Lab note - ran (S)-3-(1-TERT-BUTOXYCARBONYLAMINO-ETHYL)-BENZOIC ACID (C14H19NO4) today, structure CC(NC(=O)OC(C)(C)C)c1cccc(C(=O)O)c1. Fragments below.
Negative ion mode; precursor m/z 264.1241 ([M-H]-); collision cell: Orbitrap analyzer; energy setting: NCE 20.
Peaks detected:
41.9981 (3)
118.0656 (2)
131.0370 (2)
146.0605 (26)
164.0709 (11)
190.0501 (100)
208.0606 (14)
220.1334 (5)
264.1233 (91)
